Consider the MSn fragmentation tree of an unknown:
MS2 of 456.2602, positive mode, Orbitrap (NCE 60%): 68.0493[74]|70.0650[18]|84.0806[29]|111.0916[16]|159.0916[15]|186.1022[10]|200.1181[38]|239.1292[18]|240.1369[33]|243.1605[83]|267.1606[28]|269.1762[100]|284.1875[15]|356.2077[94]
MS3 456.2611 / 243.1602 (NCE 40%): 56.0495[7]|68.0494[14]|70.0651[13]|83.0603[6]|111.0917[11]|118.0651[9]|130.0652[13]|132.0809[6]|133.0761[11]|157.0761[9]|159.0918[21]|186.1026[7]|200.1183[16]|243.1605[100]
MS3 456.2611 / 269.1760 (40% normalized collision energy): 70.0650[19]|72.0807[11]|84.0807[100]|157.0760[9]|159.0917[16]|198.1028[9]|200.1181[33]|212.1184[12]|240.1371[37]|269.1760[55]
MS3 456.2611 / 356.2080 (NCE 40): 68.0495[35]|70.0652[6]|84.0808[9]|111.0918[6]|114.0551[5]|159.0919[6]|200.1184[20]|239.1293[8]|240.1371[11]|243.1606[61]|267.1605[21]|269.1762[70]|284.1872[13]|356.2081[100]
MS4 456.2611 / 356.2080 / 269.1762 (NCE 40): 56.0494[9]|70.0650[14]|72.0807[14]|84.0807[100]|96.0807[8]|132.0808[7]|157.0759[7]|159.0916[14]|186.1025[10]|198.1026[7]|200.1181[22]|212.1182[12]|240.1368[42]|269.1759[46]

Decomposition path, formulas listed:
C24H34N5O4+, minus C10H15NO4 gives C14H19N4+
C24H34N5O4+, minus C8H13NO4 gives C16H21N4+
C24H34N5O4+, minus C5H8O2 gives C19H26N5O2+, minus C3H5NO2 gives C16H21N4+
Question: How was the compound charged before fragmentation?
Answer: [M+H]+
Question: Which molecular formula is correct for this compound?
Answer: C24H33N5O4
Question: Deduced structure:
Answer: Cc1cc(N2CCN(C3CC(C(=O)O)N(C(=O)OC(C)(C)C)C3)CC2)n(-c2ccccc2)n1
